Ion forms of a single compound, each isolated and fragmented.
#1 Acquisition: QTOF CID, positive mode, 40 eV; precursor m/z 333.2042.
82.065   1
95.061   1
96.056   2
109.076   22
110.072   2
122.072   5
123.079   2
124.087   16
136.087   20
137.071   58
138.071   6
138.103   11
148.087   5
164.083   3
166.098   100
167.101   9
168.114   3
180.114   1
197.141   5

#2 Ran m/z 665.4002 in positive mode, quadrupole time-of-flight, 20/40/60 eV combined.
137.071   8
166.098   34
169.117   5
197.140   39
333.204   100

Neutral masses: 332.1969 from 333.2042 as [M+H]+, 332.1965 from 665.4002 as [2M+H]+.
Which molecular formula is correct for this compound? C16H24N6O2. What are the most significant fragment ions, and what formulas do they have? from the [M+H]+ precursor, 166.098 C8H12N3O+; 137.071 C7H9N2O+; 136.087 C7H10N3+; 124.087 C6H10N3+; 109.076 C6H9N2+. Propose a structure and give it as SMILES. Cc1cc(CC(=O)N(C)CC2OCCC2c2nc(C)n[nH]2)n(C)n1.
